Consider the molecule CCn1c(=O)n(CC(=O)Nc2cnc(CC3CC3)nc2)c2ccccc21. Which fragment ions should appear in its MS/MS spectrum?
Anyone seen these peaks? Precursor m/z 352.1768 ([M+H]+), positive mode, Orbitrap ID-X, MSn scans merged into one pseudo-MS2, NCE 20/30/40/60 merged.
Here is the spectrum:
# tall (over 30%)
119.060 65.039
# medium (5 to 30%)
175.087 92.049 147.055 108.056 150.103 147.092 54.034 81.045
# short (up to 5%)
307.155 41.026 352.176
